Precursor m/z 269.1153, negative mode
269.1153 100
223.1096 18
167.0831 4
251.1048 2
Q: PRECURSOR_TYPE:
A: [M-H]-
Q: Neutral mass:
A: 270.1216
Q: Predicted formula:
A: C12H18N2O5
Q: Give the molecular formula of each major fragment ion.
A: 223.1096 C11H15N2O3-; 167.0831 C8H11N2O2-
Q: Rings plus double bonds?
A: 5
Q: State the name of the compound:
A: 2-hydroxy-2-methyl-3-{[3-methyl-5-(propan-2-yl)-1,2-oxazol-4-yl]formamido}propanoic acid
Q: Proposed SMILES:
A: C(C)(C)c1onc(C)c1C(=O)NCC(C)(O)C(=O)O
Q: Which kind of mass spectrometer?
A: Orbitrap ID-X
Q: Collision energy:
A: 20% (normalized)
